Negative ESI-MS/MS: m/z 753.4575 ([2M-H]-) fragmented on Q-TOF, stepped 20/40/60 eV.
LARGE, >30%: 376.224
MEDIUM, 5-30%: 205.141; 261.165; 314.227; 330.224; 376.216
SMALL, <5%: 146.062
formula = C20H31N3O4
name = 2-{N-[2-(dimethylamino)ethyl]-1-{4-[(2,6-dimethylmorpholin-4-yl)methyl]phenyl}formamido}acetic acid
smiles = CC1CN(Cc2ccc(C(=O)N(CCN(C)C)CC(=O)O)cc2)CC(C)O1
